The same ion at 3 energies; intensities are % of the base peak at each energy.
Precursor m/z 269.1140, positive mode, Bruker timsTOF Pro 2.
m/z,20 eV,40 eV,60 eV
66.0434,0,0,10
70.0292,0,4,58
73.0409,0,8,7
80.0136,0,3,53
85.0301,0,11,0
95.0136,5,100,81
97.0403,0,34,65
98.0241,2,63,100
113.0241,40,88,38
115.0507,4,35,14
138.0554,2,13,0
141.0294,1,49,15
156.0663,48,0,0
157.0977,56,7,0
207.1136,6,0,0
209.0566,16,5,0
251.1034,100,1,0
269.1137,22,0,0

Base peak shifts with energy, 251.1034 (C12H15N2O4+) first, then 98.0241 (C4H4NO2+) at the top of the ramp.
Adduct: [M+H]+
Formula: C12H16N2O5
Smiles: C1CC1(C(=O)O)C(=O)NC1CC(=O)N(C(C)C)C1=O
